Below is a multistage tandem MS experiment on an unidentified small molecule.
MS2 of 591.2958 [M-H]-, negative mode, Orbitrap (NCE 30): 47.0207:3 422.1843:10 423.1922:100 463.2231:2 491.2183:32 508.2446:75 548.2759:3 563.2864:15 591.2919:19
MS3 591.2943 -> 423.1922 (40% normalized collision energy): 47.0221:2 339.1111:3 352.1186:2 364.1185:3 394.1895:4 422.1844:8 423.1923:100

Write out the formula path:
C32H35N10O2- -(C7H12N4O)-> C25H23N6O-
Question: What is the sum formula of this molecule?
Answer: C32H36N10O2
Question: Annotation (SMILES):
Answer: CN1CCN(c2ccc3nc(-c4ccc5nc(-c6cccc(OCCCC(=O)NCCCN=[N+]=[N-])c6)[nH]c5c4)[nH]c3c2)CC1
Question: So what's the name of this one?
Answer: Targapremir-210
